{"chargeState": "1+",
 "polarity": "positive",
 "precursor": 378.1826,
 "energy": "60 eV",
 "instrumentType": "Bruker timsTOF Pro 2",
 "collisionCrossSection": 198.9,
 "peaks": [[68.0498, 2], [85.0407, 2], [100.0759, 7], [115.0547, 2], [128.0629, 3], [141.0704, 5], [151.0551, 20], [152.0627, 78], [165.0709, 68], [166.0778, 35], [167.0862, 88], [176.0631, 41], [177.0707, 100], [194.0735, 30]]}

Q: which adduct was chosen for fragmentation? [M+H]+
Exact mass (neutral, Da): 377.1739
Calculated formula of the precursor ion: C22H24N3O3+
Identify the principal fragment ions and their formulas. 177.0707 C14H9+, 176.0631 C14H8+, 167.0862 C13H11+, 165.0709 C13H9+, 152.0627 C12H8+
Formula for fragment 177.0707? C14H9+
The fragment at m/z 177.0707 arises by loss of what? C8H15N3O3
What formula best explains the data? C22H23N3O3
RDBE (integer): 13
Which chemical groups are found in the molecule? amide; methoxy; benzene ring; pyrrolidine
Assigned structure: C1(OC)CC(c2nnc(C)o2)N(C(=O)C2CC2c2ccc3ccccc3c2)C1
